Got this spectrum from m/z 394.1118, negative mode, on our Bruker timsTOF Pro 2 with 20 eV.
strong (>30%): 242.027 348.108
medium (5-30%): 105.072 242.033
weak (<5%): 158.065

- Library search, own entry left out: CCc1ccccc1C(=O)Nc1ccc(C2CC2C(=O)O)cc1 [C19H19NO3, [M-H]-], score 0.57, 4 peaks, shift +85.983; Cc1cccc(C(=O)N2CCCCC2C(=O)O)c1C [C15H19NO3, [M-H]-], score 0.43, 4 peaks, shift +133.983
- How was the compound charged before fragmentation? [M+HCOO]-
- Possible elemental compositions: C15H18F3NO5 (-0.3 ppm), C18H17F2NO4 (+3.0 ppm), C11H25FNO6PS (+3.4 ppm), C18H20FNO3S (-3.4 ppm), C14H22ClFN3O2P (+3.9 ppm); 85 CHNOPSFCl formulas within 10 ppm
- Give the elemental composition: C18H20FNO3S
- Formula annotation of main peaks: 348.108 C18H19FNO3S-
- Annotated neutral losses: CH2O2 (formic acid from the adduct) to 348.108
- From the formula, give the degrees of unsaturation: 9
- Enter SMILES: Cc1cccc(CC(=O)NC(C)c2ccc(S(C)(=O)=O)c(F)c2)c1
